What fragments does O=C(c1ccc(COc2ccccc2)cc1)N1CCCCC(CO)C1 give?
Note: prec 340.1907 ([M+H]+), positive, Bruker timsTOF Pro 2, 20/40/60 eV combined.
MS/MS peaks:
m/z (Th)	rel. int.	assignment
89.039	15	C7H5+
90.047	53	C7H6+
112.113	8	C7H14N+
118.042	95	C8H6O+
183.082	7	C13H11O+
211.076	89	C14H11O2+
322.181	5	C21H24NO2+
340.192	100	C21H26NO3+
CCS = 187.3
